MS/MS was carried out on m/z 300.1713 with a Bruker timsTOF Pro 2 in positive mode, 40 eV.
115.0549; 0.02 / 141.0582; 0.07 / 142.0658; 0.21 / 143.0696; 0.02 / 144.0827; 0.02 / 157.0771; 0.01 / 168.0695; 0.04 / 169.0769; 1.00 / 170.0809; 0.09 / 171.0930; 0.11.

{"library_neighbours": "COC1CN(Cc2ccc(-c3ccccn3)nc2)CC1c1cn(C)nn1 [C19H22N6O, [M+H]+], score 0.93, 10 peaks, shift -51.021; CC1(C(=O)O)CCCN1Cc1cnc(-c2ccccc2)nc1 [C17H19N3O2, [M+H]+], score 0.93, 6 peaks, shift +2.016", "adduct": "[M+H]+", "formula": "C17H21N3O2", "smiles": "OCC1CN(Cc2ccc(-c3ccccn3)nc2)CCC1O"}
